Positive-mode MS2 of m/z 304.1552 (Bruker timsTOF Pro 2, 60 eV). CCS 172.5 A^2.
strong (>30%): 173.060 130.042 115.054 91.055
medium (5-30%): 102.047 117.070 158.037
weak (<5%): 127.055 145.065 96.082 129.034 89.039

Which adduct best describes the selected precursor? [M+H]+
Predicted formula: C17H21NO4
What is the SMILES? CCc1ccc2occ(C(=O)N3CCCC(O)(CO)C3)c2c1
